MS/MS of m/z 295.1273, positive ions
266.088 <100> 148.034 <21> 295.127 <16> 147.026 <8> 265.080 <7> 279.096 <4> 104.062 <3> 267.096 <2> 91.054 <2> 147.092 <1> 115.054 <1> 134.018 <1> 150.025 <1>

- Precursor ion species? [M+H]+
- Empirical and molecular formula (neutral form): C18H18N2S
- Which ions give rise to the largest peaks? 279.096 C17H15N2S+; 266.088 C16H14N2S+; 265.080 C16H13N2S+
- Molecule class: Azoles / Thiazoles
- Molecular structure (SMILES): CCCc1cc(-c2nc(-c3ccc(C)cc3)cs2)ccn1
- Name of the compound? Fatostatin
- Instrument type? Orbitrap ID-X
- Collision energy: 60% (normalized)
